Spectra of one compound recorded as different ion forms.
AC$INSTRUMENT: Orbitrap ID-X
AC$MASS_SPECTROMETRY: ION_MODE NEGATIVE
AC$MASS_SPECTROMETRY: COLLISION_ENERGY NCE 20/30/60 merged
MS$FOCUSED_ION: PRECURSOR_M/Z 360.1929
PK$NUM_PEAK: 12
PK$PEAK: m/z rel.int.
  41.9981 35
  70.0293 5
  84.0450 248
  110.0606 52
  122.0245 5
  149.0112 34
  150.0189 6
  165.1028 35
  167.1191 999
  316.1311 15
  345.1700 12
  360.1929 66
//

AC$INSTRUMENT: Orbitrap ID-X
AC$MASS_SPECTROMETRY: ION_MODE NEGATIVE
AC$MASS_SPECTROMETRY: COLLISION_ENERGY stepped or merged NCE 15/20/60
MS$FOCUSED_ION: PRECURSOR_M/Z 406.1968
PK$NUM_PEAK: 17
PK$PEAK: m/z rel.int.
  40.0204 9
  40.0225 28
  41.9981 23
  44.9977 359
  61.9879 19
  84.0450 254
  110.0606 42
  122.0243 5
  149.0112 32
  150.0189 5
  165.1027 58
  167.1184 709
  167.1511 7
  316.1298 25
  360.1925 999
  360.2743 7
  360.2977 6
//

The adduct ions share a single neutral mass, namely 361.2002 from 360.1929 as [M-H]-; 361.1986 from 406.1968 as [M+HCOO]-.
Formula: C19H27N3O4
Fragments: from the [M-H]- precursor, 167.1191 C9H15N2O-; 165.1028 C9H13N2O-; 110.0606 C6H8NO-; 84.0450 C4H6NO-; 41.9981 CNO-
Smiles: CCOc1cc(NC(=O)N2CCC(NC(=O)C3CC3)CC2)ccc1OC
